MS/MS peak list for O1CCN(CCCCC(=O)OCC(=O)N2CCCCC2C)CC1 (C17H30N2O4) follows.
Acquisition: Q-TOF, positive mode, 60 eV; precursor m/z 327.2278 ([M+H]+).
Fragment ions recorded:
#MZ	Relative	annotation
86.0610	3	C4H8NO+
94.0658	3	C6H8N+
96.0816	5	C6H10N+
98.0973	25	C6H12N+
100.0766	7	C5H10NO+
112.1130	3	C7H14N+
126.0922	100	C7H12NO+
142.1234	7	C8H16NO+
158.1182	6	C8H16NO2+
170.1183	3	C9H16NO2+
Collision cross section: 175.0
